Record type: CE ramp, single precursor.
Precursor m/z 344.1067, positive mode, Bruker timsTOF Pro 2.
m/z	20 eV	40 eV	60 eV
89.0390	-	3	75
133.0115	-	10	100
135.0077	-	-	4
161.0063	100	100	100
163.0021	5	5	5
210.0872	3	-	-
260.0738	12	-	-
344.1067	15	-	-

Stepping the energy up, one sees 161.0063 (C9H5OS+) lose its lead to 133.0115 (C8H5S+).
1. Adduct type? [M+H]+
2. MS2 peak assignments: 260.0738 C14H14NO2S+, 161.0063 C9H5OS+, 133.0115 C8H5S+
3. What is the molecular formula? C17H17N3O3S
4. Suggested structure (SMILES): COC1CC(c2nc(C)no2)N(C(=O)c2cc3ccccc3s2)C1
